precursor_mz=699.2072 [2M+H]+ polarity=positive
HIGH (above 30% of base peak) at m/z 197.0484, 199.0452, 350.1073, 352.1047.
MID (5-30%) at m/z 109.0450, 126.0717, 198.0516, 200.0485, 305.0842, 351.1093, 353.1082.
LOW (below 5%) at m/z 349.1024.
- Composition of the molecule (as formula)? C17H17ClFN3O2
- Main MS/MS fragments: 126.0717 C7H9FN+; 109.0450 C7H6F+
- Do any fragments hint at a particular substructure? 109.0450 = fluorobenzyl
- Any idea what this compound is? 2-[(2-chloro-4-acetamidophenyl)amino]-N-[(2-fluorophenyl)methyl]acetamide
- Proposed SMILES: CC(=O)Nc1ccc(NCC(=O)NCc2ccccc2F)c(Cl)c1
- Instrument: Bruker timsTOF Pro 2
- Which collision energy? stepped 20/40/60 eV
- Collision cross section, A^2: 252.6
